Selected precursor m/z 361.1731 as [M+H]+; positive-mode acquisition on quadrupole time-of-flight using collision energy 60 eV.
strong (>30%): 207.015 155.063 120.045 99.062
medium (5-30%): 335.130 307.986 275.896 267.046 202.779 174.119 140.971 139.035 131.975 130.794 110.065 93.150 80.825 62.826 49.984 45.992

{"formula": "C20H22F2N2O2", "smiles": "CC(C)C(NC(=O)c1ccc(F)cc1)C(=O)NCCc1ccc(F)cc1"}
